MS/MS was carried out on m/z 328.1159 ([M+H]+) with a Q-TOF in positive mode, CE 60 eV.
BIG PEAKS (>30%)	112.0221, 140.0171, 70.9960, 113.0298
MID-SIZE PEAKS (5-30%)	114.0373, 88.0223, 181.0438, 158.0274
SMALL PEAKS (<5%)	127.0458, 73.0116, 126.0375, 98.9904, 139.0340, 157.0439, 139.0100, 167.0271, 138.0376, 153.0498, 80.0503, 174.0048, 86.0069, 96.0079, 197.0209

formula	C14H21N3O2S2
precursor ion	C14H22N3O2S2+
smiles	Cc1nc(C)c(C(=O)N2CSCC2C(=O)NC(C)(C)C)s1
